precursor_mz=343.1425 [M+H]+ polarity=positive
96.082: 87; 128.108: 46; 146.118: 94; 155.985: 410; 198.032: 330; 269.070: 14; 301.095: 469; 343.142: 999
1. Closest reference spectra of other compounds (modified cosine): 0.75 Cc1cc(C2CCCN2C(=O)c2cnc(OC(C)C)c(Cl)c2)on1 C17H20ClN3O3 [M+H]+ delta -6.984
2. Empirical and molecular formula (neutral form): C16H23ClN2O4
3. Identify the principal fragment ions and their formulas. 301.095 C13H18ClN2O4+; 198.032 C9H9ClNO2+; 155.985 C6H3ClNO2+
4. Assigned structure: COCC1(CO)CCN(C(=O)c2cnc(OC(C)C)c(Cl)c2)C1
5. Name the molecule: {1-[5-chloro-6-(propan-2-yloxy)pyridine-3-carbonyl]-3-(methoxymethyl)pyrrolidin-3-yl}methanol
6. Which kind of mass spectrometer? Bruker timsTOF Pro 2
7. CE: 20 eV
8. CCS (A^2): 185.9
